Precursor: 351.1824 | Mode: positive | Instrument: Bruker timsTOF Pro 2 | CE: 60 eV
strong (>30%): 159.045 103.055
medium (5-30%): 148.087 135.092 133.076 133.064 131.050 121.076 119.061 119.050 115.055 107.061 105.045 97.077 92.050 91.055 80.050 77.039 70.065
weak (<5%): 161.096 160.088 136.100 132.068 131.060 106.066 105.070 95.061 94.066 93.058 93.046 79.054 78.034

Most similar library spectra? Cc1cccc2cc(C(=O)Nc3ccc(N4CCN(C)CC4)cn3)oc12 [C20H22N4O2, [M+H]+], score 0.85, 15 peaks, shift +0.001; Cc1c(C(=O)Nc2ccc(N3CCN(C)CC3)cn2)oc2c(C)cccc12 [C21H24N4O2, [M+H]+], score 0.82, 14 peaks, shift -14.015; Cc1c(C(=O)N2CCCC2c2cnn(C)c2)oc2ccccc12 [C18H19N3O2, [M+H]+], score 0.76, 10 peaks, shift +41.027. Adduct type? [M+H]+. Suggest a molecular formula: C20H22N4O2. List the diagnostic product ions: 77.039 = phenyl. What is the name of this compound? 3-methyl-N-[5-(4-methylpiperazin-1-yl)pyridin-2-yl]-1-benzofuran-2-carboxamide. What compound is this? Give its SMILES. Cc1c(C(=O)Nc2ccc(N3CCN(C)CC3)cn2)oc2ccccc12.
